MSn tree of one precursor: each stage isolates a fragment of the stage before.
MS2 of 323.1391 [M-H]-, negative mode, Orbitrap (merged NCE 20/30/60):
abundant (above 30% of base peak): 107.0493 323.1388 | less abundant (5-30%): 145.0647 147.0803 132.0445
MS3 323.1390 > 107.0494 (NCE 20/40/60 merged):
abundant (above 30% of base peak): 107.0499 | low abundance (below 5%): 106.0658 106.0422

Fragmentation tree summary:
C19H19N2O3- -(C12H12N2O2)-> C7H7O-
Formula	C19H20N2O3
Smiles	Cc1ccc(OCC(=O)NN=C2CCOc3c(C)cccc32)cc1
